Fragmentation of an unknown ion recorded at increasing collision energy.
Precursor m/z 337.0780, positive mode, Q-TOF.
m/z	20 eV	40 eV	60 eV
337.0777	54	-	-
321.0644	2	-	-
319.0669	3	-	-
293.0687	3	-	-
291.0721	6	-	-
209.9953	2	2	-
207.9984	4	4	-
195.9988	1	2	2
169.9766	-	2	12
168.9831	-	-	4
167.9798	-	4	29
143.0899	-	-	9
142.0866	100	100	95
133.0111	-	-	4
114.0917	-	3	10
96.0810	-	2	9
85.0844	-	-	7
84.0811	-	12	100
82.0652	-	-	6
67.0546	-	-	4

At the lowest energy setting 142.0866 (C7H12NO2+) is the base peak; at the highest, 84.0811 (C5H10N+) is.
{"adduct": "[M+H]+", "fragments": "142.0866 C7H12NO2+; 84.0811 C5H10N+", "formula": "C16H17ClN2O2S", "smiles": "CC1(C(=O)O)CCN(Cc2nc(-c3cccc(Cl)c3)cs2)C1", "name": "1-{[4-(3-chlorophenyl)-1,3-thiazol-2-yl]methyl}-3-methylpyrrolidine-3-carboxylic acid"}
